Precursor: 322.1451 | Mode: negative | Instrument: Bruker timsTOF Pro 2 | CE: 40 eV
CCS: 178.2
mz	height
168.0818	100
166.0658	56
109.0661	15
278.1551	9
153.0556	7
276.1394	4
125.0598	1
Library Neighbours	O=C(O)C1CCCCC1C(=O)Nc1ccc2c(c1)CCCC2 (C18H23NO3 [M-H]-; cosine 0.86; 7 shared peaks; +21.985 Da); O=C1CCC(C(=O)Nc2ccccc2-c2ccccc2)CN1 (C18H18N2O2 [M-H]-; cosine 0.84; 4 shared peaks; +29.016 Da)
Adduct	[M-H]-
Neutral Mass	323.1521
Formula	C20H21NO3
Groups	carboxylic acid; amide; benzene ring
Smiles	O=C(O)C1CCCCC1C(=O)Nc1ccccc1-c1ccccc1
